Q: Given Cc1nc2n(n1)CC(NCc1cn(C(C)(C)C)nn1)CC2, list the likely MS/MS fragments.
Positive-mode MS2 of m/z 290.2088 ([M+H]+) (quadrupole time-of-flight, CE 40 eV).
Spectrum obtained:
INTENSE | 110.073 [C5H8N3+], 136.087 [C7H10N3+]
MODERATE | 106.066, 109.076 [C6H9N2+], 134.072 [C7H8N3+], 153.114 [C7H13N4+], 165.114 [C8H13N4+]
